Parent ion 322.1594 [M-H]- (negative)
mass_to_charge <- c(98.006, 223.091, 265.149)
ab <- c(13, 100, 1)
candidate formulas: C16H25N3O2S (-0.2 ppm), C13H23F6NO (-5.3 ppm), C13H27Cl2N5 (+7.2 ppm); 28 CHNOPSFCl formulas within 10 ppm
formula: C16H25N3O2S
precursor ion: C16H24N3O2S-
fragments: 223.091 C11H15N2OS-, 98.006 C4H4NS-
smiles: CC(C)CNC(=O)N1CCCC(CC(=O)Nc2ccsc2)C1
name: N-(2-methylpropyl)-3-{[(thiophen-3-yl)carbamoyl]methyl}piperidine-1-carboxamide
instrument: Bruker timsTOF Pro 2
collision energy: 20/40/60 eV combined
ccs: 189.5
